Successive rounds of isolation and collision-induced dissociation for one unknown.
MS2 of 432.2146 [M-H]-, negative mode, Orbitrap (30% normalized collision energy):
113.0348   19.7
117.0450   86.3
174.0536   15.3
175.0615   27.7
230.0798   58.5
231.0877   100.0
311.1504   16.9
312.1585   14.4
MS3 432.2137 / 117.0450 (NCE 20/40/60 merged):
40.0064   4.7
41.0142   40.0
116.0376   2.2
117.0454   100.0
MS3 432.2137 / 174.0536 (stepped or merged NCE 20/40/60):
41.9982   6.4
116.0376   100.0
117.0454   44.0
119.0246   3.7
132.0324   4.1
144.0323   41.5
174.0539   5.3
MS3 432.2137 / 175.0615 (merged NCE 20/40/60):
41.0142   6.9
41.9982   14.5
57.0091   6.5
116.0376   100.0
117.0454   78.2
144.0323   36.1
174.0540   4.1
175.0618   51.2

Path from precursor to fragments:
C23H26N7O2-, minus C16H21N5O2 gives C7H5N2-
C23H26N7O2-, minus C15H19N3O gives C8H7N4O-
Which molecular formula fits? C23H27N7O2. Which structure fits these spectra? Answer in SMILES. CCC(=O)NNC(=O)c1ccc(-n2nnnc2C2(Nc3ccccc3)CCCCC2)cc1.
